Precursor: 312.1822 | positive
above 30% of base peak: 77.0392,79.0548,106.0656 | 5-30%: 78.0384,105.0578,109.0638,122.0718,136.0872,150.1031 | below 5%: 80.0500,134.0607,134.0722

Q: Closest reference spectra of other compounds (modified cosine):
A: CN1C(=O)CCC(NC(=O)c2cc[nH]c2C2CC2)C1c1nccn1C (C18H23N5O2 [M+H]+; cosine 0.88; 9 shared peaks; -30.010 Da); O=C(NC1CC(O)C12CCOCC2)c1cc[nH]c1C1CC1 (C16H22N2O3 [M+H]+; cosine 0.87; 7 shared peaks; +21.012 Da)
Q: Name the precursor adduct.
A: [M+H]+
Q: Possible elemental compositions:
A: C17H21N5O (+1.0 ppm), C9H25N7O3S (+3.1 ppm), C14H27F2NO2S (+6.0 ppm), C14H25N5OS (-9.8 ppm); 20 CHNOPSFCl formulas within 10 ppm
Q: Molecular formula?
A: C17H21N5O
Q: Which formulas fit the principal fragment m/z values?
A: 150.1031 C8H12N3+; 136.0872 C7H10N3+; 106.0656 C7H8N+; 105.0578 C7H7N+; 77.0392 C6H5+
Q: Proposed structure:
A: Nc1nccc(C2CCCN(C(=O)c3cc[nH]c3C3CC3)C2)n1
Q: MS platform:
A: Bruker timsTOF Pro 2
Q: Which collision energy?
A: 60 eV
Q: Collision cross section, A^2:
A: 170.4
